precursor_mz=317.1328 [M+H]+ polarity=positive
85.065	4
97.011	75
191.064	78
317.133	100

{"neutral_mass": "316.1245", "formula": "C17H20N2O2S", "smiles": "O=C(CC1CCCCO1)N(Cc1ccsc1)c1cccnc1", "name": "2-(oxan-2-yl)-N-(pyridin-3-yl)-N-[(thiophen-3-yl)methyl]acetamide", "instrument": "Bruker timsTOF Pro 2", "collision_energy": "20 eV", "ccs": "179.0"}
